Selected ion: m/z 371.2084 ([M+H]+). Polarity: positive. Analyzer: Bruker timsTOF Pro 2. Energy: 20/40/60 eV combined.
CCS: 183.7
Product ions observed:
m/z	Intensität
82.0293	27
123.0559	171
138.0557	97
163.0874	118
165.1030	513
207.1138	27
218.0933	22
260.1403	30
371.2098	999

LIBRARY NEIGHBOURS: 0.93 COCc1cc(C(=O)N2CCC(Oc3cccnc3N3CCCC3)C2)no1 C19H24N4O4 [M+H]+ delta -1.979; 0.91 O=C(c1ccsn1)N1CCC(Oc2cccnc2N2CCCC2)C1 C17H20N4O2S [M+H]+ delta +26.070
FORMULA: C20H26N4O3
SMILES: CC(C)c1cc(C(=O)N2CCC(Oc3cccnc3N3CCCC3)C2)no1
NAME: 3-({1-[5-(propan-2-yl)-1,2-oxazole-3-carbonyl]pyrrolidin-3-yl}oxy)-2-(pyrrolidin-1-yl)pyridine
